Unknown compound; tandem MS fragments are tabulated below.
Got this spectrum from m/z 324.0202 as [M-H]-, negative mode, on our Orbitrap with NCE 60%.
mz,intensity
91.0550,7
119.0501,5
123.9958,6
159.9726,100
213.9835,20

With [M-H]- as the ion type, we get M = 324.0202 + 1.0073 = 325.0275.
Accurate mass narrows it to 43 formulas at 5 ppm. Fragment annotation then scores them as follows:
C9H10F2N3O6P -0.2 ppm, 100%
C15H13Cl2NO3 +0.7 ppm, 100%
C10H10ClF2N3O5 -0.7 ppm, 100%
Candidate C15H13Cl2NO3 preferred (+0.7 ppm, RDBE 9); candidates such as C9H10F2N3O6P achieve the same coverage only with more heteroatom kinds.
Fragment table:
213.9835 C9H6Cl2NO-, loss of C6H6O2
159.9726 C6H4Cl2N-, loss of C9H8O3
123.9958 C6H3ClN-, loss of C9H9ClO3
119.0501 C8H7O-, loss of C7H5Cl2NO2
91.0550 C7H7-, loss of C8H5Cl2NO3
Bond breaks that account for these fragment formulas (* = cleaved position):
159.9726 *Nc1ccc(Cl)c(Cl)c1
91.0550 *C1C2C=CC(C2)C1*
The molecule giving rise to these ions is O=C(O)C1C2C=CC(C2)C1C(=O)Nc1ccc(Cl)c(Cl)c1 (C15H13Cl2NO3).
Without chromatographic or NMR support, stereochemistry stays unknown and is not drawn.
